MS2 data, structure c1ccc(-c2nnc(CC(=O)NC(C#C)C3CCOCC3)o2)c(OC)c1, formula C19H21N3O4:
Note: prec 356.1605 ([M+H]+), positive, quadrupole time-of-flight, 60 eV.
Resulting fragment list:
Major [over 30%]: m/z 135.0448 77.0387
Moderate [5 to 30%]: m/z 91.0544 133.0529 79.0545 92.0257 104.0497 132.0452
Minor [up to 5%]: m/z 105.0342 105.0564 107.0491 118.0417
